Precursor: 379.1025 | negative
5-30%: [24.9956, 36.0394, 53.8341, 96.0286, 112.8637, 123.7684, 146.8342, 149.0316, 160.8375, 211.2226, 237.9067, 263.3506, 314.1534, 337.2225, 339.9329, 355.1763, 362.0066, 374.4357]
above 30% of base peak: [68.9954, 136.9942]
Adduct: [M-H]-
Formula: C17H15F3N4O3
Fragments: 68.9954 CF3-
Groups: amide, nitrile, benzene ring, trifluoromethyl
Smiles: N#CC1(CNC(=O)c2cccc(-c3noc(C(F)(F)F)n3)c2)CCOCC1
Instrument: Bruker timsTOF Pro 2
Collision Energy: 40 eV
Ccs: 200.6
